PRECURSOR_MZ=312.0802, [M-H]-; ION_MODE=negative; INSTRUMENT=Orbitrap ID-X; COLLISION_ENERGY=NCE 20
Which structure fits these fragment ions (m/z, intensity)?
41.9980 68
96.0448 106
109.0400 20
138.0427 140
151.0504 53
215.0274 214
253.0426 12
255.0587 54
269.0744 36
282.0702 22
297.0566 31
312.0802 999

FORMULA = C16H15N3O2S
SMILES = Cc1noc(C)c1C(=O)NCc1ccnc(-c2cccs2)c1
